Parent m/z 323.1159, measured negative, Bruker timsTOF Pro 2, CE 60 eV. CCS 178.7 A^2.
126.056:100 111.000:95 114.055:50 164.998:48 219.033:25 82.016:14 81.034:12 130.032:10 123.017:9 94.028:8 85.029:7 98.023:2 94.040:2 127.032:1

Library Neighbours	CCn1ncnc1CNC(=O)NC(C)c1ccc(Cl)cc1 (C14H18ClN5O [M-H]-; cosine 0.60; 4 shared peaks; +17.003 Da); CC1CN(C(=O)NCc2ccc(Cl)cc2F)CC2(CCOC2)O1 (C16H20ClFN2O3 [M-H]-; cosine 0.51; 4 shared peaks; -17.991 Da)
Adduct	[M-H]-
Formula	C16H21ClN2O3
Precursor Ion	C16H20ClN2O3-
Fragments	219.033 C11H8ClN2O-; 164.998 C8H4ClNO-; 126.056 C6H8NO2-; 114.055 C5H8NO2-; 111.000 C6H4Cl-
Smiles	C(CC)(NC(=O)CN1CCCC1C(=O)O)c1ccc(Cl)cc1
